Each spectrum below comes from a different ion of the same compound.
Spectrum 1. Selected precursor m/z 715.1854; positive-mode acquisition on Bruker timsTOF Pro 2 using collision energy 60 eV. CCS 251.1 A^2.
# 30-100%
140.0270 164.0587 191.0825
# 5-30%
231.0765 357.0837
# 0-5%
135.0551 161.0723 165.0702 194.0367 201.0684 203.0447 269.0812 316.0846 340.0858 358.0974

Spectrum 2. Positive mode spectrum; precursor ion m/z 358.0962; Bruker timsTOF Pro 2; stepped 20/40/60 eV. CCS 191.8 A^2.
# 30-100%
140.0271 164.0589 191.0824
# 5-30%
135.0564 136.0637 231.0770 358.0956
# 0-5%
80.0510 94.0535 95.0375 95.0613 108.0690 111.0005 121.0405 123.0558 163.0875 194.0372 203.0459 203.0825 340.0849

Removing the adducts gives 357.0891 from 715.1854 as [2M+H]+, 357.0889 from 358.0962 as [M+H]+.
- What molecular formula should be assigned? C18H16ClN3O3
- Identify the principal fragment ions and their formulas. from the [2M+H]+ precursor, 231.0765 C12H11N2O3+; 194.0367 C10H9ClNO+; 140.0270 C7H7ClN+
- Compound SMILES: O=C1COc2cc(NC3CCN(c4cccc(Cl)c4)C3=O)ccc2N1
